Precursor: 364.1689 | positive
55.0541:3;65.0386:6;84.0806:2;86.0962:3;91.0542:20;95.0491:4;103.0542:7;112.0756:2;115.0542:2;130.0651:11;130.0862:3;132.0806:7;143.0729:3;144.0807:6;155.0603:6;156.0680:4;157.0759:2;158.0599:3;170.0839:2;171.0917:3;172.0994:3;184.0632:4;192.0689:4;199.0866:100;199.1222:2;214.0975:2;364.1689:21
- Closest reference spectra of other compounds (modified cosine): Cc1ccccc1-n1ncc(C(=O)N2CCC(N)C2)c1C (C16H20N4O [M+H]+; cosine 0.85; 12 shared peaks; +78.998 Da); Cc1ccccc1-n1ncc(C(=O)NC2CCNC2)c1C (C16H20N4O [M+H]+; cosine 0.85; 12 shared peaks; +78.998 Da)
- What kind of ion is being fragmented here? [M+H]+
- Based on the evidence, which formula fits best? C18H25N3O3S
- Precursor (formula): C18H26N3O3S+
- Assign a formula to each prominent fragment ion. 199.0866 C12H11N2O+; 192.0689 C7H14NO3S+; 184.0632 C11H8N2O+; 155.0603 C10H7N2+; 95.0491 C6H7O+; 91.0542 C7H7+; 86.0962 C5H12N+; 65.0386 C5H5+
- Report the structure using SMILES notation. Cc1ccccc1-n1ncc(C(=O)N(C)CC(C)(C)S(C)(=O)=O)c1C
- Instrument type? Orbitrap ID-X, MSn scans merged into one pseudo-MS2
- Collision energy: NCE 15/20/30/40/60 merged
